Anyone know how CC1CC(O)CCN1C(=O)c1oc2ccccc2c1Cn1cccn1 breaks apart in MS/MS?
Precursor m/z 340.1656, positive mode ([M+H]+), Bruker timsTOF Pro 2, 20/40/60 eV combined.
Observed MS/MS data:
Major at m/z 131.0501 [C9H7O+] 159.0451 [C10H7O2+] 272.1293 [C16H18NO3+] 340.1663 [C19H22N3O3+].
Moderate at m/z 103.0550 [C8H7+] 186.0560 [C11H8NO2+] 225.0668 [C13H9N2O2+].
Minor at m/z 77.0391 [C6H5+] 197.0728 [C12H9N2O+].
